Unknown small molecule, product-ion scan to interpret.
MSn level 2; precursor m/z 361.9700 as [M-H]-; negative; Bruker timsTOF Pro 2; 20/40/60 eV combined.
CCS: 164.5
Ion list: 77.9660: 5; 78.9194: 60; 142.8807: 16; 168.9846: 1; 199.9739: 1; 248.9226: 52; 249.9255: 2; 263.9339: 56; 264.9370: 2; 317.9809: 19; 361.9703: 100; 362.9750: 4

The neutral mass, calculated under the [M-H]- assumption, is 361.9700 + 1.0073 = 362.9773 Da.
Allowing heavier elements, C12H14BrNO5S fits at -0.9 ppm (RDBE 6).
Annotated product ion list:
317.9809 C11H13BrNO3S-, loss of carbon dioxide (CO2)
263.9339 C7H7BrNO3S-, loss of C5H6O2
248.9226 C7H6BrO3S-, loss of C5H7NO2
78.9194 Br-, loss of C12H13NO5S; bromide
77.9660 NO2S-, loss of C12H13BrO3
Best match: COc1ccc(Br)c(S(=O)(=O)NC2CC(C(=O)O)C2)c1 [C12H14BrNO5S]
Can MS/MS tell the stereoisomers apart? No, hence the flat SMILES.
